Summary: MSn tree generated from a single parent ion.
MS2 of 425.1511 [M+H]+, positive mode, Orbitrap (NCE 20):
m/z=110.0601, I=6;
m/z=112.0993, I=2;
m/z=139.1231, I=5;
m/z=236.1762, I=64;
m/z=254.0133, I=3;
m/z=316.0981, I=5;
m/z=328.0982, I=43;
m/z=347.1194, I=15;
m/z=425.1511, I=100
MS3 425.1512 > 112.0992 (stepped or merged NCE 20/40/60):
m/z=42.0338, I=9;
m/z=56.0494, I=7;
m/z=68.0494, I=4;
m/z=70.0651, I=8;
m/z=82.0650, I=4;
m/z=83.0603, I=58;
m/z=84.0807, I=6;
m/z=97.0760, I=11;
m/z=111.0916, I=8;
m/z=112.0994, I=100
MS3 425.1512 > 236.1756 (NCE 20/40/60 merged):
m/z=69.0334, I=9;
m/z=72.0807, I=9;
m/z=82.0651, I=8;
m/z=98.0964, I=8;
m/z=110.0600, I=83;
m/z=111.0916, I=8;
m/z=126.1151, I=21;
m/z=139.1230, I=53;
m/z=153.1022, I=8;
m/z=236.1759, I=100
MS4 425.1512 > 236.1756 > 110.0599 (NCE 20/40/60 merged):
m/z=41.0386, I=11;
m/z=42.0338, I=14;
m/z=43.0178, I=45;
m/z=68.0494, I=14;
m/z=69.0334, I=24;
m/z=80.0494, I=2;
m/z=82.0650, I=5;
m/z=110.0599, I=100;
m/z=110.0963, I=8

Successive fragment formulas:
C20H27Cl2N4O2+ -(C14H15Cl2N2O2)-> C6H12N2+
C20H27Cl2N4O2+ -(C7H5Cl2NO)-> C13H22N3O+ -(C7H14N2)-> C6H8NO+
- Give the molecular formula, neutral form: C20H26Cl2N4O2
- Write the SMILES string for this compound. CC(C(=O)Nc1cccc(Cl)c1Cl)N1CCCN(Cc2nc(C)c(C)o2)CC1
